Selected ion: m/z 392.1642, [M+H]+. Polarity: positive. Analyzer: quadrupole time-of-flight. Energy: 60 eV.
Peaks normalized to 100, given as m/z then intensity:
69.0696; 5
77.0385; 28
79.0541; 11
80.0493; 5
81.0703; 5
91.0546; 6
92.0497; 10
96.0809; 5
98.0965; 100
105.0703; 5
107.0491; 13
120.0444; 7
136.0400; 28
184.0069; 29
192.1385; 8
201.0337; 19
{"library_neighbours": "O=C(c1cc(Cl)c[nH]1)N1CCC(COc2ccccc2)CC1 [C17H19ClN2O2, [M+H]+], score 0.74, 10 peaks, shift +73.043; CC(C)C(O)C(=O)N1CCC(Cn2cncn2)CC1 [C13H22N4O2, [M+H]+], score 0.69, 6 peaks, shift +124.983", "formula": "C19H25N3O4S", "fragments": "184.0069 C7H6NO3S+, 98.0965 C6H12N+, 77.0385 C6H5+", "smiles": "Cc1[nH]c(C(=O)N2CCC(COc3ccccc3)CC2)c(C)c1S(N)(=O)=O"}
